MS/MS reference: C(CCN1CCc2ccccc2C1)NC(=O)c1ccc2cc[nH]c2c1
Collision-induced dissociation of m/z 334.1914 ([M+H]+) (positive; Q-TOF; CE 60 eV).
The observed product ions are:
s [> 30 %]: [116.050; 144.045]
m [5–30 %]: [89.039]
w [≤ 5 %]: [118.065; 146.097]
